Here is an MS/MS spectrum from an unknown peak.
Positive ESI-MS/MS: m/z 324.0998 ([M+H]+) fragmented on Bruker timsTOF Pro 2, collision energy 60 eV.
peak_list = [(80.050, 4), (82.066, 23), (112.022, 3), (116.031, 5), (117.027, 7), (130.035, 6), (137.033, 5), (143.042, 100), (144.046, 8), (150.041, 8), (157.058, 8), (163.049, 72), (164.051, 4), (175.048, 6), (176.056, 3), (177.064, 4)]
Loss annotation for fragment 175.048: C5H11NO2S. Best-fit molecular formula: C12H16F3N3O2S. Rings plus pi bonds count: 5. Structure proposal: O=S(=O)(C1CC1)N1CCC(c2ncc(C(F)(F)F)[nH]2)CC1.
